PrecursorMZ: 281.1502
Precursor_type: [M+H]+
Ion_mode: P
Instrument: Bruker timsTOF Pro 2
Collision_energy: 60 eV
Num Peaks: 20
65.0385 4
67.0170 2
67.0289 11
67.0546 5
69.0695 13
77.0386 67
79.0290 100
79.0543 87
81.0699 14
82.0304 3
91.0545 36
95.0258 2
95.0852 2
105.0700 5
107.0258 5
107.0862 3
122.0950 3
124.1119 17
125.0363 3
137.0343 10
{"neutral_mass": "280.1423", "precursor_ion": "C14H21N2O4+", "fragments": "79.0543 C6H7+; 79.0290 C4H3N2+; 77.0386 C6H5+", "formula": "C14H20N2O4", "rdbe": "6", "groups": "amide, alcohol, methoxy, pyrrolidine", "smiles": "COCc1nocc1C(=O)N1CCC(O)C12CCCC2"}
